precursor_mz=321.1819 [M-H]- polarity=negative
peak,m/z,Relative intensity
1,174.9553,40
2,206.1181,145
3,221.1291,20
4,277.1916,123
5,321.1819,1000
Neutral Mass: 322.1893
Candidate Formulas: C17H26N2O4 (-0.3 ppm), C15H28F2N2OS (+0.4 ppm), C10H26N8O2S (-2.4 ppm), C12H27ClN6O2 (+2.4 ppm), C10H23F5N6 (-3.9 ppm); 11 CHNOPSFCl formulas within 5 ppm
Formula: C17H26N2O4
Neutral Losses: CO2 (carbon dioxide) to 277.1916
Smiles: CC1C(=O)N2C(CC3CCCCC32)C(=O)N1C(CCC)C(=O)O
Name: Perindoprilat Lactam A
Instrument: Orbitrap ID-X
Collision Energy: NCE 20
